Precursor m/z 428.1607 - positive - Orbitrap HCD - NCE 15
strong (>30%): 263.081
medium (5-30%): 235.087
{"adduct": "[M+H]+", "formula": "C25H21N3O4", "groups": "carboxylic acid; amide; benzene ring", "smiles": "O=C(Cn1nc(-c2cccc3ccccc23)ccc1=O)NC(Cc1ccccc1)C(=O)O"}
